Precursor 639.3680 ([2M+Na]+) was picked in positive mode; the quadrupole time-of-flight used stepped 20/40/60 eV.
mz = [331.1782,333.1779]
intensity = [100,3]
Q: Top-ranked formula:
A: C20H24N2O
Q: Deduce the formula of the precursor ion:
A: C40H48N4NaO2+
